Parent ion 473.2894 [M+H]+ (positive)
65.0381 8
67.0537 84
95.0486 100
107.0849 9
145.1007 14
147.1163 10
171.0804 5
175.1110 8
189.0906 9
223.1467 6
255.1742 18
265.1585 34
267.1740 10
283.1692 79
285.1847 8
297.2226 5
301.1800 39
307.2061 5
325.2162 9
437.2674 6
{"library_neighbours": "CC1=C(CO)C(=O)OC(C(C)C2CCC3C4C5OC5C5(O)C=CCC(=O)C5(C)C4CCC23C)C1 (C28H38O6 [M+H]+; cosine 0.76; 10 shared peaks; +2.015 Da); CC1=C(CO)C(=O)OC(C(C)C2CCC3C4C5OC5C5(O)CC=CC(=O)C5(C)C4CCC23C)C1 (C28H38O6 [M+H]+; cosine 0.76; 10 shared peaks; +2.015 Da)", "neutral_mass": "472.2825", "formula": "C28H40O6", "rdbe": "9", "class": "Steroids and steroid derivatives", "np_class": "Terpenoids > Steroids", "smiles": "CC1=C(CO)C(=O)OC(C(C)C2CCC3C4CC5OC56C(O)CCC(=O)C6(C)C4CCC23C)C1", "name": "Dihydrowithaferin A", "instrument": "Orbitrap ID-X", "collision_energy": "NCE 30"}
